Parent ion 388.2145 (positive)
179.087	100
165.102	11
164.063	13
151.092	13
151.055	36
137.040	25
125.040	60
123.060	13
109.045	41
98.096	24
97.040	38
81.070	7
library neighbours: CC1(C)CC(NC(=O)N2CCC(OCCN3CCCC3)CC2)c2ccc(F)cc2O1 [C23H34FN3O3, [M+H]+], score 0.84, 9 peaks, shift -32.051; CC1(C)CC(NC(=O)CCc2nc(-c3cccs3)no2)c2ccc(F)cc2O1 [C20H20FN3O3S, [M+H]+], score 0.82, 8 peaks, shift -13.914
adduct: [M+H]+
candidate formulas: C20H26FN5O2 (+0.4 ppm), C22H30ClN3O (-1.3 ppm), C17H30ClF4N3 (+2.0 ppm), C12H33N7O3S2 (-3.6 ppm), C16H34FNO6S (-4.8 ppm); 29 CHNOPSFCl formulas within 5 ppm
formula: C20H26FN5O2
fragments: 179.087 C11H12FO+, 164.063 C10H9FO+, 151.055 C9H8FO+, 137.040 C8H6FO+, 125.040 C7H6FO+, 109.045 C7H6F+, 98.096 C6H12N+, 97.040 C4H5N2O+
smiles: CC1(C)CC(NC(=O)N2CCC(Cn3ccnn3)CC2)c2ccc(F)cc2O1
instrument: Orbitrap ID-X
collision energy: NCE 60
